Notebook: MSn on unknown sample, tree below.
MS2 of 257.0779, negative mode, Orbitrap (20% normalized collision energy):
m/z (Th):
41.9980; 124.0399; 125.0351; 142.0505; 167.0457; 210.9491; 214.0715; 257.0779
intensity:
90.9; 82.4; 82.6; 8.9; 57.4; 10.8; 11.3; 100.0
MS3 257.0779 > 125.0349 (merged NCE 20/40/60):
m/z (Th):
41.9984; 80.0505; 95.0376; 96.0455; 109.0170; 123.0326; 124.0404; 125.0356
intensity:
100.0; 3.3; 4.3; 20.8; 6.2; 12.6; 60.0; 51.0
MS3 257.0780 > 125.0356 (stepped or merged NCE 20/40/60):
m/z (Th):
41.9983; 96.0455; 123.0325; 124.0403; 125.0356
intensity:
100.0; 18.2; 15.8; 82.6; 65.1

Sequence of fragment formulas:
C10H13N2O6- -(C5H8O4)-> C5H5N2O2-
C10H13N2O6- -(C5H8O4)-> C5H5N2O2-
1. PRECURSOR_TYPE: [M-H]-
2. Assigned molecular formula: C10H14N2O6
3. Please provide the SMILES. Cc1cn(C2OC(CO)C(O)C2O)c(=O)[nH]c1=O
4. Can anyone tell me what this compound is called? 5-Methyluridine
